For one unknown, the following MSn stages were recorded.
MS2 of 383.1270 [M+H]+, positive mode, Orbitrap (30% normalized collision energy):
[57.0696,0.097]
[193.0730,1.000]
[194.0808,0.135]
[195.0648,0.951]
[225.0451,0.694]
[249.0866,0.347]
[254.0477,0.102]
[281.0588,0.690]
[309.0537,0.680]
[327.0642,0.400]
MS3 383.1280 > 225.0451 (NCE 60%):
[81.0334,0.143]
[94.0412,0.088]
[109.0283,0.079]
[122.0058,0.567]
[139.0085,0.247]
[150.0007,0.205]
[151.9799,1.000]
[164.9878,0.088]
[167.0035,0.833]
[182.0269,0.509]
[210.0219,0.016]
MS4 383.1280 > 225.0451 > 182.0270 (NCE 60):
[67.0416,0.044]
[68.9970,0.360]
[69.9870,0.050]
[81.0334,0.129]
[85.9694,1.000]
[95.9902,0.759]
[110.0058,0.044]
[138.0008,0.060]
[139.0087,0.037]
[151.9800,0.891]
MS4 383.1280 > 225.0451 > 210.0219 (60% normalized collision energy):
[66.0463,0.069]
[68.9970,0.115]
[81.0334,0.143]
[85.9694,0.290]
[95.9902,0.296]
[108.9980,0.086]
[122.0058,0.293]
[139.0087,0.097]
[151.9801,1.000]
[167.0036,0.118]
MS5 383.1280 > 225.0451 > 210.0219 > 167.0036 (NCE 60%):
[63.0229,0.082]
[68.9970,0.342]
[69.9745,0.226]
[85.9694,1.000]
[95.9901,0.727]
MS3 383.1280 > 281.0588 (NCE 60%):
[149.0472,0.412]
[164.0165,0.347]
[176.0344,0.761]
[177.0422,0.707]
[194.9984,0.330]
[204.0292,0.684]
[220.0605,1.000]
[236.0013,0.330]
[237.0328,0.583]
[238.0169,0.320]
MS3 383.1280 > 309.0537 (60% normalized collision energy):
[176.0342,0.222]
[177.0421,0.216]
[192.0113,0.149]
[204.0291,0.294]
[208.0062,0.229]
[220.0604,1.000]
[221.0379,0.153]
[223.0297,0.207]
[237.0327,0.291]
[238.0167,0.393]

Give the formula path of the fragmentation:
C17H23N2O6S+ -(C5H10O2)-> C12H13N2O4S+
C17H23N2O6S+ -(C4H10O)-> C13H13N2O5S+
What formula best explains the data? C17H22N2O6S. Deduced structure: CCCCOC(=O)CSc1nnc(-c2cc(OC)c(OC)c(OC)c2)o1.
